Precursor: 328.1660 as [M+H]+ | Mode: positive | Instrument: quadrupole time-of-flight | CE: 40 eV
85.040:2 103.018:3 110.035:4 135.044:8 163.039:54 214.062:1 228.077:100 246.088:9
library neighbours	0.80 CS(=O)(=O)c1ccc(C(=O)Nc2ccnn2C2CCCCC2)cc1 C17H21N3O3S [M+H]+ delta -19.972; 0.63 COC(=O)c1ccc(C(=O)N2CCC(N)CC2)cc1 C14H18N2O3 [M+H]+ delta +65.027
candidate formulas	C11H27ClN5O2P (-1.1 ppm), C18H21N3O3 (+1.3 ppm), C16H18FN7 (-6.3 ppm), C18H24ClF2N (+6.7 ppm), C13H27FNO5P (-7.2 ppm); 36 CHNOPSFCl formulas within 10 ppm
formula	C18H21N3O3
precursor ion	C18H22N3O3+
fragments	246.088 C12H12N3O3+; 228.077 C12H10N3O2+; 163.039 C9H7O3+
smiles	COC(=O)c1ccc(C(=O)Nc2ccnn2C2CCCCC2)cc1
